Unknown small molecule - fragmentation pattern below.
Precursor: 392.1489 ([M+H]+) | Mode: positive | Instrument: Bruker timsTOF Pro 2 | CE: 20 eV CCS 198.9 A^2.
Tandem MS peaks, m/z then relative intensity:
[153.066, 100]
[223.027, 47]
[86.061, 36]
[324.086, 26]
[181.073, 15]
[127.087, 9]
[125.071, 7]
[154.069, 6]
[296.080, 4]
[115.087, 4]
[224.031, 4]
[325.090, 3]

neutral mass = 391.1411
formula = C18H22ClN5O3
smiles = CN(C)C(=O)Cn1cc(C(=O)Nc2cc(Cl)ccc2OCC2CCC2)nn1
